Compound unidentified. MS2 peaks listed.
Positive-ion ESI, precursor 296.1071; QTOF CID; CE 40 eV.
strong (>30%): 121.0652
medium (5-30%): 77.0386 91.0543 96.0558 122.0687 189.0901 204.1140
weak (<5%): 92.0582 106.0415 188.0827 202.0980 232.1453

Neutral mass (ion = [M+H]+): 296.1071 - 1.0073 = 295.0998 Da.
Against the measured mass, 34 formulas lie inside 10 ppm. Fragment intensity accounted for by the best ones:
C10H18FN3O4S -1.3 ppm, 95%
C11H11F2N7O +1.7 ppm, 93%
C8H12F3N7O2 -2.1 ppm, 98%
C13H17N3O3S +2.6 ppm, 100%
C9H16F2N5O2P -3.9 ppm, 98%
Coverage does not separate C13H17N3O3S from C8H12F3N7O2; the formula is C13H17N3O3S (+2.6 ppm, RDBE 7).
Identify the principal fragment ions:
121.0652 C8H9O+, loss of C5H9N3O2S
96.0558 C4H6N3+, loss of C9H12O3S
91.0543 C7H7+, loss of C6H11N3O3S; benzyl/tropylium
77.0386 C6H5+, loss of C7H13N3O3S; phenyl
The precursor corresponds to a C13H17N3O3S species with structure CCn1c(C)nnc1S(=O)(=O)Cc1cccc(OC)c1.
